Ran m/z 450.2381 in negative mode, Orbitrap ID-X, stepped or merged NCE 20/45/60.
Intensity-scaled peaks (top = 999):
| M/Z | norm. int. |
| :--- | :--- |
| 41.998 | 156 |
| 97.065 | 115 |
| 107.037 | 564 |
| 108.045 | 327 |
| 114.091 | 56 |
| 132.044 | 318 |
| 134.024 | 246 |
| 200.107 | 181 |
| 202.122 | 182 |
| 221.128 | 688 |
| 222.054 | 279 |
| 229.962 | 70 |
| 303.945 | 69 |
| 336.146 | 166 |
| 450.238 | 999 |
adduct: [M-H]-
fragments: 221.128 C12H17N2O2-, 108.045 C6H6NO-, 107.037 C6H5NO-
formula: C26H33N3O4
rdbe: 12
groups: amide, lactam, tertiary amine, benzene ring, morpholine
smiles: CCC(C)C(C(=O)Nc1cccc(OCCN2CCOCC2)c1)N1Cc2ccccc2C1=O
